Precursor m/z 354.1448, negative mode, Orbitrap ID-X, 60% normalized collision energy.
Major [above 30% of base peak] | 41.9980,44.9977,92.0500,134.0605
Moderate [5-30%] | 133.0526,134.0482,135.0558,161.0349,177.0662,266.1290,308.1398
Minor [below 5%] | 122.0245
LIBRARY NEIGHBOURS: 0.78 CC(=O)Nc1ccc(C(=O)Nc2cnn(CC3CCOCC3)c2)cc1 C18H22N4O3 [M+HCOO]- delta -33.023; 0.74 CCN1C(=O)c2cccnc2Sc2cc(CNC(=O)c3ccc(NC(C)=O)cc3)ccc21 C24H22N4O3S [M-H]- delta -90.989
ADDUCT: [M+HCOO]-
FORMULA: C18H19N3O2
GROUPS: amide; benzene ring; pyridine
SMILES: O=C(NCc1ccc(C2CC2)nc1)c1ccc(NC(C)=O)cc1
